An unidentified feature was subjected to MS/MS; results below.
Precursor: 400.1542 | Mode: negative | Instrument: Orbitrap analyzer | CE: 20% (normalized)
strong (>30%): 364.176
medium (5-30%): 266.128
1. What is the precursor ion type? [M+Cl]-
2. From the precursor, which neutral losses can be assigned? ClH (hydrogen chloride) to 364.176
3. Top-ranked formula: C20H23N5O2
4. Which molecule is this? N-[1-(3-ETHYL-1,2,4-OXADIAZOL-5-YL)CYCLOHEXYL]-3-PHENYL-1H-PYRAZOLE-5-CARBOXAMIDE
5. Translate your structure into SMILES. CCc1noc(C2(NC(=O)c3cc(-c4ccccc4)n[nH]3)CCCCC2)n1
